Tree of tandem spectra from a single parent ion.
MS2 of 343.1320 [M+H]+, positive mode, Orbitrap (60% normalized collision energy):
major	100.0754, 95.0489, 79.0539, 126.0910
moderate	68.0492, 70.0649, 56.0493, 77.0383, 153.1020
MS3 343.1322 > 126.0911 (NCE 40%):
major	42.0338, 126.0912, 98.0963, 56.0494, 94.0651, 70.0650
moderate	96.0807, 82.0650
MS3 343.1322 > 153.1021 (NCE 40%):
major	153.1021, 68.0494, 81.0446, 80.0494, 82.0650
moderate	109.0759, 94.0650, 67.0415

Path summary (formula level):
C15H23N2O5S+ -(C8H11NO4S)-> C7H12NO+
C15H23N2O5S+ -(C7H10O4S)-> C8H13N2O+
Identify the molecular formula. C15H22N2O5S. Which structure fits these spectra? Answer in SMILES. COc1ccccc1S(=O)(=O)N1CC(O)C(N2CCOCC2)C1.
